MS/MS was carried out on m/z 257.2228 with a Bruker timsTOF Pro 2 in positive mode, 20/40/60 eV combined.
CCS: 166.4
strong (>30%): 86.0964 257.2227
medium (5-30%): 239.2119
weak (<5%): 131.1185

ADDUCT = [M+H]+
NEUTRAL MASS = 256.2151
FORMULA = C14H28N2O2
FRAGMENTS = 239.2119 C14H27N2O+, 86.0964 C5H12N+
NEUTRAL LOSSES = H2O (water) to 239.2119
GROUPS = amide; alcohol; tertiary amine
SMILES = CCN(CC)CC(=O)NCC1(C)CCCCC1O
NAME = 2-(diethylamino)-N-[(2-hydroxy-1-methylcyclohexyl)methyl]acetamide
